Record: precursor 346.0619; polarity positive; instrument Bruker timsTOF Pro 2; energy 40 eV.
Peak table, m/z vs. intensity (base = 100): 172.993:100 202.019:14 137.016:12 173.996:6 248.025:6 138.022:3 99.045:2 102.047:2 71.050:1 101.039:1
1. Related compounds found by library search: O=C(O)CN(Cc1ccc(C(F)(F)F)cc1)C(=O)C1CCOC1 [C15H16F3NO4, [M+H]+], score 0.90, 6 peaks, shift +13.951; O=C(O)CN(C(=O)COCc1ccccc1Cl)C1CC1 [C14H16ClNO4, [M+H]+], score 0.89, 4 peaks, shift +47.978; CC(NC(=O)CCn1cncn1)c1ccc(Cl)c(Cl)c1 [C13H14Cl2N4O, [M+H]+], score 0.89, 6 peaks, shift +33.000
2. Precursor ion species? [M+H]+
3. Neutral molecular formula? C15H17Cl2NO4
4. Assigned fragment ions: 202.019 C9H10Cl2N+; 172.993 C8H7Cl2+; 137.016 C8H6Cl+
5. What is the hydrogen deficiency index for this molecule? 7
6. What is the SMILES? O=C(O)CN(CCc1ccc(Cl)cc1Cl)C(=O)C1CCOC1
